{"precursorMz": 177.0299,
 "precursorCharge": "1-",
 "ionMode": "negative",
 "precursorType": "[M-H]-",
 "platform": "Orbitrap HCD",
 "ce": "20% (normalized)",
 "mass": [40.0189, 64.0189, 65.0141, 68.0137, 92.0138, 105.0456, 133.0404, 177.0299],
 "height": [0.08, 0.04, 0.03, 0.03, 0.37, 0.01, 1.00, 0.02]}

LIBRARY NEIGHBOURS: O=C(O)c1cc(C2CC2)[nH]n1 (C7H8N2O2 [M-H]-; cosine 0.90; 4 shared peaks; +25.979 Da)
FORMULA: C8H6N2O3
FRAGMENTS: 133.0404 C7H5N2O-, 65.0141 C3HN2-
SMILES: O=C(O)c1cc(-c2ccco2)[nH]n1
